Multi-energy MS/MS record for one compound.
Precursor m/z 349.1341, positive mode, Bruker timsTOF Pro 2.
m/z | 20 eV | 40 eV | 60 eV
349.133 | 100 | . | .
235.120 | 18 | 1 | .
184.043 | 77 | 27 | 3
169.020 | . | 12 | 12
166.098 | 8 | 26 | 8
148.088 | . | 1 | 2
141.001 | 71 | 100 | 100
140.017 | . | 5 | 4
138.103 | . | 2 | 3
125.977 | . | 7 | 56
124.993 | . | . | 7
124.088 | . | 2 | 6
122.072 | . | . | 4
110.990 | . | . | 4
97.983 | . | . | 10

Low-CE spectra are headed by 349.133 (C16H21N4O3S+); high-CE spectra are headed by 141.001 (C6H5O2S+).
Adduct: [M+H]+
Fragments: 235.120 C11H15N4O2+, 184.043 C8H10NO2S+, 166.098 C8H12N3O+, 141.001 C6H5O2S+
Formula: C16H20N4O3S
Smiles: COc1ccsc1C(=O)N1CCOC(c2ccnc(N(C)C)n2)C1
Name: 4-[4-(3-methoxythiophene-2-carbonyl)morpholin-2-yl]-N,N-dimethylpyrimidin-2-amine
